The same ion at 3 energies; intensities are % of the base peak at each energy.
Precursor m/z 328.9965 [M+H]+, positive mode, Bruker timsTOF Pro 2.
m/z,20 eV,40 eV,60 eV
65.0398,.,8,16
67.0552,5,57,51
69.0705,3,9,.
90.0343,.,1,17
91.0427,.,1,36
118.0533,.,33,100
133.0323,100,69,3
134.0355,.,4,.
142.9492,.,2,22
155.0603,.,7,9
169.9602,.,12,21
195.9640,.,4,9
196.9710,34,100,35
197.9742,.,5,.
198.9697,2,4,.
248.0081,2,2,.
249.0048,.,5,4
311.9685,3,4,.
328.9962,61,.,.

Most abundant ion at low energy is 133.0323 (C5H9O2S+); at high energy it is 118.0533 (C7H6N2+).
1. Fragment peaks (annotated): 196.9710 C7H6BrN2+, 169.9602 C6H5BrN+, 133.0323 C5H9O2S+, 118.0533 C7H6N2+, 67.0552 C5H7+, 65.0398 C5H5+
2. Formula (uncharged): C12H13BrN2O2S
3. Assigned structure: N#Cc1cc(Br)ccc1NC1CCCS(=O)(=O)C1
4. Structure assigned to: 5-bromo-2-[(1,1-dioxo-1lambda6-thian-3-yl)amino]benzonitrile
